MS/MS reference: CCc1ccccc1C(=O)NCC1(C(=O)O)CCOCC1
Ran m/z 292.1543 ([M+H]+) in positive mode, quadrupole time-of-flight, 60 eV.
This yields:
(77.039 685) [C6H5+] | (79.055 581) [C6H7+] | (91.055 102) [C7H7+] | (103.055 642) [C8H7+] | (105.070 1000) [C8H9+] | (115.054 238) [C9H7+] | (133.065 311) [C9H9O+]
